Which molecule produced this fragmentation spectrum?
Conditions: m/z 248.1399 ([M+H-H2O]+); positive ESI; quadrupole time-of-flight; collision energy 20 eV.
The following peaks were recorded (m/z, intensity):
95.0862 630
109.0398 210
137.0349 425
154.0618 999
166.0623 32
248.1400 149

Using [M+H-H2O]+, the arithmetic 248.1399 + 17.0033 gives 265.1432 Da for M.
Searched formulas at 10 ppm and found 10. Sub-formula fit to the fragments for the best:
C13H19N3O3 +2.1 ppm, 100%
C8H20ClN7O +5.3 ppm, 37%
C7H20N7O2P +6.0 ppm, 37%
m/z 166.0623 fits C13H19N3O3 (as C7H8N3O2+) and rules out C8H20ClN7O.
Of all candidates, C13H19N3O3 explains the product ions best (+2.1 ppm, RDBE 6).
Fragment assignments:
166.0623 C7H8N3O2+, loss of C6H10
154.0618 C6H8N3O2+, loss of C7H10
137.0349 C6H5N2O2+, loss of C7H13N
109.0398 C5H5N2O+, loss of C8H13NO
95.0862 C7H11+, loss of C6H7N3O2
The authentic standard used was N-[(1-hydroxycyclohexyl)methyl]-6-methoxypyrazine-2-carboxamide, C13H19N3O3, SMILES c1ncc(C(=O)NCC2(O)CCCCC2)nc1OC.
